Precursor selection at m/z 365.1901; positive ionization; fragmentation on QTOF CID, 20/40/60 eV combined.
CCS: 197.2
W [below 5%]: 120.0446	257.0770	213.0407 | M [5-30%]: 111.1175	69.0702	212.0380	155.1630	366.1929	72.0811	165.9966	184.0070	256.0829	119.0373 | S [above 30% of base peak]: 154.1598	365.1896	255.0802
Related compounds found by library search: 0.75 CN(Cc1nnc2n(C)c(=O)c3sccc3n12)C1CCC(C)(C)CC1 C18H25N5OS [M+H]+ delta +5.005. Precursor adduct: [M+H]+. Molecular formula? C19H28N2O3S. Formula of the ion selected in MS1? C19H29N2O3S+. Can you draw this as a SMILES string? CCS(=O)(=O)c1ccc2oc(CN(C)C(C)C3CCCCC3)nc2c1.
